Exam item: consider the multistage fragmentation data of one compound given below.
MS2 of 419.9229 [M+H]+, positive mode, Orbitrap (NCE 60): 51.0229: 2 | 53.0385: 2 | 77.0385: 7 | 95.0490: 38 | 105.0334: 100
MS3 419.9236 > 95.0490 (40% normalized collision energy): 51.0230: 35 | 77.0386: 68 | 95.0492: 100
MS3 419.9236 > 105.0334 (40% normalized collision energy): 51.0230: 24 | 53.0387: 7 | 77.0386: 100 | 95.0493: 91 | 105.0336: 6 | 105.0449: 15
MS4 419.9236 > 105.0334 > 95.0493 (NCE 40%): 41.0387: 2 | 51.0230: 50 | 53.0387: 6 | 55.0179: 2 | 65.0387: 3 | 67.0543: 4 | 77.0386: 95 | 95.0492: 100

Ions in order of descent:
C17H12Br2NO2+ -(C11H5Br2NO)-> C6H7O+
C17H12Br2NO2+ -(C10H7Br2NO)-> C7H5O+
1. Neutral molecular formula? C17H11Br2NO2
2. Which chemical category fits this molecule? Quinolines and derivatives / Haloquinolines
3. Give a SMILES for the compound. Cc1ccc2c(Br)cc(Br)c(OC(=O)c3ccccc3)c2n1
4. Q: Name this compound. Broxaldine
